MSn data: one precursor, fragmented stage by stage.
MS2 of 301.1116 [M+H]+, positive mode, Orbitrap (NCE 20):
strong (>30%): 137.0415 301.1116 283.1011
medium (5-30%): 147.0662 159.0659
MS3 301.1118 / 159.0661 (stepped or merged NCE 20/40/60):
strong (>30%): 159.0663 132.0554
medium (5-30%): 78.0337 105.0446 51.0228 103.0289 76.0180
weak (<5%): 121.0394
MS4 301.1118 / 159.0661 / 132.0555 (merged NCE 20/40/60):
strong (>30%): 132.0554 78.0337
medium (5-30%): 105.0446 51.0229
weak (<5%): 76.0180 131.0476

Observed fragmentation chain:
C15H17N4OS+, minus C7H10OS gives C8H7N4+, minus CHN gives C7H6N3+
formula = C15H16N4OS
smiles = CC(O)(CNc1ncnc2cnccc12)Cc1ccsc1
